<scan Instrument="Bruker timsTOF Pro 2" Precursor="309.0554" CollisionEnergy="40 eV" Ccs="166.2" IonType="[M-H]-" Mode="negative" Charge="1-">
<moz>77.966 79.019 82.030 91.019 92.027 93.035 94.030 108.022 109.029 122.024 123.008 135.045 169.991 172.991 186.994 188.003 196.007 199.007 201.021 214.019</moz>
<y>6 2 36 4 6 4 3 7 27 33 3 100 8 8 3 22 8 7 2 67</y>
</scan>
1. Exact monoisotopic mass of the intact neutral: 310.0623
2. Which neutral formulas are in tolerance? C8H13Cl2FN8 (+0.8 ppm), C13H14N2O5S (+1.1 ppm), C12H17F2O3PS (+7.3 ppm); 79 CHNOPSFCl formulas within 10 ppm
3. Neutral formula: C13H14N2O5S
4. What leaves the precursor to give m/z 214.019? C5H5NO
5. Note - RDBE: 8
6. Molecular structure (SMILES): Cc1ncoc1CNS(=O)(=O)c1cccc2c1OCCO2
